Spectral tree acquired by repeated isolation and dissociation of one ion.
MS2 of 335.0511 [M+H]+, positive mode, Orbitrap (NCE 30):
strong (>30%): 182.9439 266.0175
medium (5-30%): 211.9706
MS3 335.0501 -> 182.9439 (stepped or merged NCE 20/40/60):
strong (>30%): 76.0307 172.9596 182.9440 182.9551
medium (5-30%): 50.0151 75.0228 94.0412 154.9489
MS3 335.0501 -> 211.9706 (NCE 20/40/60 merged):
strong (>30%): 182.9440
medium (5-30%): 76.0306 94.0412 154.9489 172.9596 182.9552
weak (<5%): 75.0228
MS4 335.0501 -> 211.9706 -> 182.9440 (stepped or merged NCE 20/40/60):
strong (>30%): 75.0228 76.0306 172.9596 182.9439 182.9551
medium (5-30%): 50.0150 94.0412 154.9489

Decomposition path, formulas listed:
C14H16BrN4O+ -(C7H12N4)-> C7H4BrO+
C14H16BrN4O+ -(C6H9N3)-> C8H7BrNO+ -(CH3N)-> C7H4BrO+
Question: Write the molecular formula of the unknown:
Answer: C14H15BrN4O
Question: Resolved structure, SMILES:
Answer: O=C(c1cccc(Br)c1)N1CCC(n2ccnn2)CC1
